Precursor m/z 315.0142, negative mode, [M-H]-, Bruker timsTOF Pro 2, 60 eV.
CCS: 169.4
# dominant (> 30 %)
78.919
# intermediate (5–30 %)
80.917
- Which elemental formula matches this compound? C15H13BrN2O
- Identify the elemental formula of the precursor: C15H12BrN2O-
- Assign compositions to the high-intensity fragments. 78.919 Br-
- Output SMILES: O=C(Nc1ccc2c(c1)CCC2)c1cncc(Br)c1
